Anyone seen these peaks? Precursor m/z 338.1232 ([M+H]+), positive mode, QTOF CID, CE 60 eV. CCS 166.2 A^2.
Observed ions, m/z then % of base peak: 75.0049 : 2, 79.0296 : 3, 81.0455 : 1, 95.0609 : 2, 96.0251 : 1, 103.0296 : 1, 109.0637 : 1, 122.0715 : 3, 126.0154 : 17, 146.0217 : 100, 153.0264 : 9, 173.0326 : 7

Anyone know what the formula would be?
C15H14F3N5O
Ion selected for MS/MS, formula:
C15H15F3N5O+
Note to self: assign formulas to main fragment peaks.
153.0264 C7H3F2N2+, 146.0217 C6H3F3N+, 126.0154 C6H2F2N+
Proposed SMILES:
O=C(c1ncccc1C(F)(F)F)N1CCN(c2cnccn2)CC1
